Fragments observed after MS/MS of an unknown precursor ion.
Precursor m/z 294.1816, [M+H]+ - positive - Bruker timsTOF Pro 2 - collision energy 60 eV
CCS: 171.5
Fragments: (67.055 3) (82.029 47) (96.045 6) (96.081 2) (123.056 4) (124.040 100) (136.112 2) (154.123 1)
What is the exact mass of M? 293.1739. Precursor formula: C15H24N3O3+. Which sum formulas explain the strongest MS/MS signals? 124.040 C6H6NO2+; 123.056 C6H7N2O+; 96.045 C5H6NO+; 82.029 C4H4NO+; 67.055 C5H7+. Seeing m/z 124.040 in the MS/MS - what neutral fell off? C9H18N2O. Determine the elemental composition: C15H23N3O3. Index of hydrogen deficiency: 6. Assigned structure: OC1CCN(C2CCCC2NC(=O)c2nc(C)oc2C)C1.
